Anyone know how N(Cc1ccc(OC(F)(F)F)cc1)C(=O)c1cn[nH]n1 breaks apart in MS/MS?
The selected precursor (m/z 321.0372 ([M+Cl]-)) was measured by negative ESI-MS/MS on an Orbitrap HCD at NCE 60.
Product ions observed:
mz,intensity
40.0188,131
41.9980,75
68.0249,999
84.9901,224
